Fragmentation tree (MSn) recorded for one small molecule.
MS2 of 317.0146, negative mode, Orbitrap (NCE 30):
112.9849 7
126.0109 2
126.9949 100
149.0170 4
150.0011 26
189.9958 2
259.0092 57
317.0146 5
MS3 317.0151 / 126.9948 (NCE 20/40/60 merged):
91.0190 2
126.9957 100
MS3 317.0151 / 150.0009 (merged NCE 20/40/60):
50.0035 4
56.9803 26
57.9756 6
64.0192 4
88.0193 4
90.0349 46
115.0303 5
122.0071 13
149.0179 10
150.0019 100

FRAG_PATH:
C15H10ClN2O2S-, minus C9H6N2OS gives C6H4ClO-
{"adduct": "[M-H]-", "formula": "C15H11ClN2O2S", "smiles": "O=C(COc1ccc(Cl)cc1)Nc1ccc2ncsc2c1"}
